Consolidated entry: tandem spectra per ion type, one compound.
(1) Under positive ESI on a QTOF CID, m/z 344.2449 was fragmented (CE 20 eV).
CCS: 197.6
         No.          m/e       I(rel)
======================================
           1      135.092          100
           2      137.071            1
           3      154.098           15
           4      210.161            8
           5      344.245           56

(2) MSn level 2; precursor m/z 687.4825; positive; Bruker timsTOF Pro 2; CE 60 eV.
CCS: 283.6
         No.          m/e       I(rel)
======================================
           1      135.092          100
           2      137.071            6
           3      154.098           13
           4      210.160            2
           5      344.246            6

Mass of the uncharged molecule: 343.2376 from 344.2449 as [M+H]+, 343.2376 from 687.4825 as [2M+H]+.
Formula: C19H29N5O
Fragments: from the [M+H]+ precursor, 210.161 C11H20N3O+; 154.098 C7H12N3O+; 135.092 C8H11N2+
Smiles: CC(C)c1cc(C(=O)NC2CCCc3c2cnn3C)nn1C(C)(C)C
